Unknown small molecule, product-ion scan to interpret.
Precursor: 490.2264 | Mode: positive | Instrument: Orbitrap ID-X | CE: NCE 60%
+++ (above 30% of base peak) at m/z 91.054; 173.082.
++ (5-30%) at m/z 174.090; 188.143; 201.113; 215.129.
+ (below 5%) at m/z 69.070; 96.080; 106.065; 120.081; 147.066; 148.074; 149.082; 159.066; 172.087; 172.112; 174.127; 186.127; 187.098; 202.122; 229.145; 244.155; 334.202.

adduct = [M+H]+
formula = C27H31N5O2S
smiles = Cc1ccc(S(=O)(=O)n2ccc3c(N(C)C4CN(Cc5ccccc5)CCC4C)ncnc32)cc1
